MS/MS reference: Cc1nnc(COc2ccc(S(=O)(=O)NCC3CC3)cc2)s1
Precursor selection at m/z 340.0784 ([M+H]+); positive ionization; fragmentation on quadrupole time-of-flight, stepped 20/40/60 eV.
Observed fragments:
>30%: 113.0171 114.0248 140.0406 168.0719 269.0053 340.0787 | 5-30%: 127.0455 139.0328 153.0483 156.9958 164.0165 205.0434 260.0984 286.0320 287.0158 | <5%: 93.0340
Collision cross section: 190.2
